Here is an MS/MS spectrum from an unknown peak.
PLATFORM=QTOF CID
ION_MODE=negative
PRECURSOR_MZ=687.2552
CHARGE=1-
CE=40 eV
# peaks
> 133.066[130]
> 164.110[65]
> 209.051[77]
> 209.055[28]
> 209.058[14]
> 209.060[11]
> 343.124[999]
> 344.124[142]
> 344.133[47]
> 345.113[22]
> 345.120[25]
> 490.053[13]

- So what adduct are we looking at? [2M-H]-
- Candidate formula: C17H20N4O2S
- Structure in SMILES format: CC(Cc1ccc(O)cc1)N(C)C(=O)NCc1cn2ccsc2n1
